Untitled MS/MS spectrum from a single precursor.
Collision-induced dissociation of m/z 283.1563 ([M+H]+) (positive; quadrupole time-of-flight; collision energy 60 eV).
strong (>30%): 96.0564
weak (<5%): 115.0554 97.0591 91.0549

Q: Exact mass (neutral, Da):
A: 282.1481
Q: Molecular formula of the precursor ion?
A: C16H19N4O+
Q: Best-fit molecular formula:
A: C16H18N4O
Q: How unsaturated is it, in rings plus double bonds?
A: 10
Q: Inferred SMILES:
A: CC1(C)CC1(NC(=O)Nc1ccnnc1)c1ccccc1
Q: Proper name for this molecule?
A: 3-(2,2-dimethyl-1-phenylcyclopropyl)-1-(pyridazin-4-yl)urea
